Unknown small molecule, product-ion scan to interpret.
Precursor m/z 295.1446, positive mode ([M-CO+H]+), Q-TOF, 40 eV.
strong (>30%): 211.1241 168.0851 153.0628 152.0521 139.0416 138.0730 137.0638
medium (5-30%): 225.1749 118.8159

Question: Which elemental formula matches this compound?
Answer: C16H19FN2O4
Question: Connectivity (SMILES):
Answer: c1c2c(cc(F)c1C(=O)N1CC(OC)CC1CO)NC(=O)CC2
Question: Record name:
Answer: 7-fluoro-6-[(2S,4S)-2-(hydroxymethyl)-4-methoxypyrrolidine-1-carbonyl]-1,2,3,4-tetrahydroquinolin-2-one
